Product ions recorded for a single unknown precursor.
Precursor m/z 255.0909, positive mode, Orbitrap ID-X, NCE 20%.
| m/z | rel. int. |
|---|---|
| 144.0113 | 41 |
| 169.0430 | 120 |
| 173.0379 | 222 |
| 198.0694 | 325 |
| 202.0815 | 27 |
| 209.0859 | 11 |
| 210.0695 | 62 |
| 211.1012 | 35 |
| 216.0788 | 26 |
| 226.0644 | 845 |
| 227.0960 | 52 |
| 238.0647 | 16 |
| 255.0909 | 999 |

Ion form [M+H]+; neutral M computed as 255.0909 - 1.0073 = 254.0836.
Only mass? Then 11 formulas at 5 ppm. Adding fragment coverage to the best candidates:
C10H14N4O2S -0.5 ppm, 97%
C9H16ClFN2O3 +1.1 ppm, 74%
C8H8F2N8 -1.5 ppm, 63%
Fragment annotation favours C10H14N4O2S, with a -0.5 ppm error and RDBE of 6.
Fragment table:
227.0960 C9H15N4OS+, loss of carbon monoxide (CO)
226.0644 C9H12N3O2S+, loss of CH3N
211.1012 C9H15N4S+, loss of CO2
210.0695 C9H12N3OS+, loss of formamide (or NH3 + CO) (CH3NO)
198.0694 C8H12N3OS+, loss of C2H3NO
169.0430 C7H9N2OS+, loss of C3H6N2O
Structural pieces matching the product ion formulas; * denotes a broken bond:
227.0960 *CN(CCN*)C(=O)c1csc(CCN)n1
226.0644 *Cc1nc(C(=O)N2CCNC(=O)C2)cs1
210.0695 *CCN(C*)C(=O)c1csc(CCN)n1
We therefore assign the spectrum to C1CN(C(=O)c2csc(CCN)n2)CC(=O)N1, a compound of formula C10H14N4O2S.
